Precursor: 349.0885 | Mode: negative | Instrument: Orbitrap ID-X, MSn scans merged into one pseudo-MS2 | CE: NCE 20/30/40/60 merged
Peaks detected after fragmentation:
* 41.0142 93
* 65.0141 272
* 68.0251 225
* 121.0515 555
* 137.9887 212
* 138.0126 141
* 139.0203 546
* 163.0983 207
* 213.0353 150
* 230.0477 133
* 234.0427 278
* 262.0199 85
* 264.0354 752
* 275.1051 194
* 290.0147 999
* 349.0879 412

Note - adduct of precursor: [M-H]-. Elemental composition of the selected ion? C16H18ClN4OS-. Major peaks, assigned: 290.0147 C13H9ClN3OS-; 264.0354 C12H11ClN3S-; 262.0199 C12H9ClN3S-; 138.0126 C5H4N3S-. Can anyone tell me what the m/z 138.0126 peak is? C5H4N3S-. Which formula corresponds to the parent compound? C16H19ClN4OS. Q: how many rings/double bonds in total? 9. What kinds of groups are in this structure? amide; thioether; benzene ring; pyrimidine; aryl chloride. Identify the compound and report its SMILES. CCCNC(=O)CSc1cc(NCc2ccc(Cl)cc2)ncn1.
